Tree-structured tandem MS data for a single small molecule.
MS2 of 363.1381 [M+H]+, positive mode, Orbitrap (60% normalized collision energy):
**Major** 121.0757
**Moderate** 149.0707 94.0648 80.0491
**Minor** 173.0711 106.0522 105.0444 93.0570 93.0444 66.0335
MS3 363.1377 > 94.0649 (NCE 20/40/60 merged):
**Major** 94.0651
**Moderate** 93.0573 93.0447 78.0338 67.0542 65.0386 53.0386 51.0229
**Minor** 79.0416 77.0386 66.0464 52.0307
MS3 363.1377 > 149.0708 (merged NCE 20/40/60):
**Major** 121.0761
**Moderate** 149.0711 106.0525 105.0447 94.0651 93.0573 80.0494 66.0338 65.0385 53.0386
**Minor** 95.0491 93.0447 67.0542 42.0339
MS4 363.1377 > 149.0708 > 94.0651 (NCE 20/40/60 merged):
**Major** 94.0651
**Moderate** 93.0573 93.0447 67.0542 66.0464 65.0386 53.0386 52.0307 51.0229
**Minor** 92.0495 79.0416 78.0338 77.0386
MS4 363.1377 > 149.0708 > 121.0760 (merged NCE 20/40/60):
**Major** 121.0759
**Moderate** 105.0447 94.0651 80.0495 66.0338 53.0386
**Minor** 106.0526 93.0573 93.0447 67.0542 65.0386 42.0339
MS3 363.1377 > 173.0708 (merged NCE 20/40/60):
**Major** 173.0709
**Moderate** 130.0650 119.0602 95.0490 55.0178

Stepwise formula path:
C18H21ClFN4O+ -(C10H12ClFN2)-> C8H9N2O+ -(C2HNO)-> C6H8N+
C18H21ClFN4O+ -(C10H12ClFN2)-> C8H9N2O+ -(CO)-> C7H9N2+
C18H21ClFN4O+ -(C8H12ClFN2)-> C10H9N2O+
1. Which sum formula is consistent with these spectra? C18H20ClFN4O
2. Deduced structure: Cn1ncc(C(=O)NC2CCN(c3ccc(Cl)c(F)c3)C2)c1C1CC1
